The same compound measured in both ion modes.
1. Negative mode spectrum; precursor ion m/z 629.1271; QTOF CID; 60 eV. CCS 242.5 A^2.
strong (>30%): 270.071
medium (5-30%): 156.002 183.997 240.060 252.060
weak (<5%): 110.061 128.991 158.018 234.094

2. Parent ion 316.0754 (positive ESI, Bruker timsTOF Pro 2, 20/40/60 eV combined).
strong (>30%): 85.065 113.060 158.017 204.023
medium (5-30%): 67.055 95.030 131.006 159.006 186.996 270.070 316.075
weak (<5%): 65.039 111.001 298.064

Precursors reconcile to 315.0672 from 629.1271 as [2M-H]-, 315.0681 from 316.0754 as [M+H]+.
FORMULA	C14H15ClFNO4
FRAGMENTS	from the [2M-H]- precursor, 270.071 C13H14ClFNO2-; 252.060 C13H12ClFNO-; 183.997 C8H4ClFNO-; 156.002 C7H4ClFN-; 128.991 C6H3ClF-
SMILES	c1cc(Cl)c(F)cc1C(NC(=O)C1CCOCC1)C(=O)O
